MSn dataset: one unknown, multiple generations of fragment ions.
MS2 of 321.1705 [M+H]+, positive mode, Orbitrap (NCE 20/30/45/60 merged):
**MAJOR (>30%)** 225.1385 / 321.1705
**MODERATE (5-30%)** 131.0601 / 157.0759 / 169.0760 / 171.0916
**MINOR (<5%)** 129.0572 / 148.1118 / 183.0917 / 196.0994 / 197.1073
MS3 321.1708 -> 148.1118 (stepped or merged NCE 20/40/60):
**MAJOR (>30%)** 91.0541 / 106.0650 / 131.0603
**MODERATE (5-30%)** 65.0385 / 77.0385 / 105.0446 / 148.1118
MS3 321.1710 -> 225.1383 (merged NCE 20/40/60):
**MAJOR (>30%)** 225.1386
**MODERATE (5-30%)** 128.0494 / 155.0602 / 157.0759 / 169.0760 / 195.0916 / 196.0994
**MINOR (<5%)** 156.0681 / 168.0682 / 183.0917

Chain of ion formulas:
C19H21N4O+ -(C4H4N2O)-> C15H17N2+
- Elemental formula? C19H20N4O
- Identify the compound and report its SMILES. c1ccc2c(N3CCC(COc4cnccn4)CC3)ccnc2c1
- Best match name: 4-{4-[(pyrazin-2-yloxy)methyl]piperidin-1-yl}quinoline
